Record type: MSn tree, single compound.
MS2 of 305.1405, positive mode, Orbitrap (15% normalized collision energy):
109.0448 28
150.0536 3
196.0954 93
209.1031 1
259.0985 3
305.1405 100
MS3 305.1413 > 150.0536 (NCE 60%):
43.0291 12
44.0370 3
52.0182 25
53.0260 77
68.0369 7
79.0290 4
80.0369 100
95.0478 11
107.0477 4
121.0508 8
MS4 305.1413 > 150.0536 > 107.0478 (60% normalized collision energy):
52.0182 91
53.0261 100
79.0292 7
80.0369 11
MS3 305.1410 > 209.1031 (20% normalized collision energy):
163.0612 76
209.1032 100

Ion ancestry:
C15H18FN4O2+ -(C9H12FO)-> C6H6N4O+ -(CHNO)-> C5H5N3+
C15H18FN4O2+ -(C6H5F)-> C9H13N4O2+
ADDUCT: [M+H]+
FORMULA: C15H17FN4O2
CLASS: Benzenoids > Benzene and substituted derivatives > Benzylamines
SMILES: C(Nc1ccc(NC(=O)OCC)c(N)n1)c1ccc(F)cc1
NAME: Flupirtine
